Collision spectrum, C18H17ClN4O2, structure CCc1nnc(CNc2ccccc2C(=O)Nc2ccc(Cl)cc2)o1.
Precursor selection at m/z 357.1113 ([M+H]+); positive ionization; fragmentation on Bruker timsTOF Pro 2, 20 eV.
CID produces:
- major, 30-100%: 202.0978
- moderate, 5-30%: 132.0445,230.0929,259.0637
Collision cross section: 187.5
